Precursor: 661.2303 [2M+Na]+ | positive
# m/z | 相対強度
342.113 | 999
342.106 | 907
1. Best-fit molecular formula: C15H18ClN5O
2. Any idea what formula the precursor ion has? C30H36Cl2N10NaO2+
3. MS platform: Bruker timsTOF Pro 2
4. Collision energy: 20 eV
5. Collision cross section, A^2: 244.5
